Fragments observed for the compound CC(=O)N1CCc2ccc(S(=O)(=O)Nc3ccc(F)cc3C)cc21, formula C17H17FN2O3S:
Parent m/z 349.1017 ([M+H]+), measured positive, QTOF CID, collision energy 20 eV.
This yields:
349.102 ; intensité 8
285.140 ; intensité 16
243.129 ; intensité 5
224.038 ; intensité 21
160.076 ; intensité 45
125.064 ; intensité 100
124.056 ; intensité 20
